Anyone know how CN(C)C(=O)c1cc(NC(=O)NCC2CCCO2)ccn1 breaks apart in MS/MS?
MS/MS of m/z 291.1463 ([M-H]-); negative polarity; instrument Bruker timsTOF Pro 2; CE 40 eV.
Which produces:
[
164.0829|100
149.0598|28
93.0462|12
92.0386|9
136.0877|3
120.0321|3
]
Collision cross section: 177.8
